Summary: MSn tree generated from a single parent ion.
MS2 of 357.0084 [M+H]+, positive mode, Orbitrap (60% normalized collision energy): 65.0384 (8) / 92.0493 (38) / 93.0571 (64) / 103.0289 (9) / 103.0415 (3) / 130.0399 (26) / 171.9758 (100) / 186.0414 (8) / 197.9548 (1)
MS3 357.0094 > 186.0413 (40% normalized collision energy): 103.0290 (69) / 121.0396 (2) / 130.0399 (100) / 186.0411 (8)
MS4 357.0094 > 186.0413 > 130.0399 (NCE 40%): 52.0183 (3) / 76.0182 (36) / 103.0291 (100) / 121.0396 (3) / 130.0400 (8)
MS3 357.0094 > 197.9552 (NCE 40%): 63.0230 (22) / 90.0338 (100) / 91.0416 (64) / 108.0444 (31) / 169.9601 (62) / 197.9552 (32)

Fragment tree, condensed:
C14H10BrN6O+ -(C6H6BrN)-> C8H4N5O+ -(CN2O)-> C7H4N3+
C14H10BrN6O+ -(C7H5N5)-> C7H5BrNO+
Q: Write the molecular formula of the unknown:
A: C14H9BrN6O
Q: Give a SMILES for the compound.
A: N#Cc1ccc(NC(=O)Nc2ccccc2Br)c2n[nH]nc12
